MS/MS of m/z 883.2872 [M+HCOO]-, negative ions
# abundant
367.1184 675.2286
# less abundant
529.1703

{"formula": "C39H50O20", "name": "Epimedin A1", "smiles": "COc1ccc(-c2oc3c(CC=C(C)C)c(OC4OC(CO)C(O)C(O)C4O)cc(O)c3c(=O)c2OC2OC(C)C(O)C(OC3OC(CO)C(O)C(O)C3O)C2O)cc1", "instrument": "Orbitrap ID-X", "collision_energy": "NCE 20%"}
